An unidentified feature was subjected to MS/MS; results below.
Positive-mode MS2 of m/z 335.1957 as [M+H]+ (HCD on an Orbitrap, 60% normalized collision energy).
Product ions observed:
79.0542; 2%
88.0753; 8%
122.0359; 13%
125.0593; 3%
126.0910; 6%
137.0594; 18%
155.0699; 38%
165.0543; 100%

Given [M+H]+, one obtains M = 335.1957 - 1.0073 = 334.1884 Da.
Mass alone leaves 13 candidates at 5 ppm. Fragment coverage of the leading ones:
C13H27ClN6O2 +0.1 ppm, 64%
C12H27N6O3P +0.6 ppm, 47%
C16H28F2N2OS -1.8 ppm, 82%
C18H26N2O4 -2.5 ppm, 100%
C9H25F3N8S +2.8 ppm, 74%
Annotation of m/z 137.0594 as C8H9O2+ requires C18H26N2O4; C16H28F2N2OS cannot supply it.
C18H26N2O4 explains the most fragment signal, so it is taken as the formula (-2.5 ppm, 7 rings plus double bonds).
Subformula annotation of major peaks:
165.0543 C9H9O3+, loss of C9H18N2O
137.0594 C8H9O2+, loss of C10H18N2O2
126.0910 C7H12NO+, loss of C11H15NO3
125.0593 C7H9O2+, loss of C11H18N2O2
122.0359 C7H6O2+, loss of C11H21N2O2
88.0753 C4H10NO+, loss of C14H17NO3
Substructure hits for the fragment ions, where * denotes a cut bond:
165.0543 *C(=O)c1cc(OC)cc(OC)c1
137.0594 *c1cc(OC)cc(OC)c1
88.0753 *N1CCOCC1
ID: COc1cc(OC)cc(C(=O)NCC2(N3CCOCC3)CCC2)c1  FORMULA: C18H26N2O4
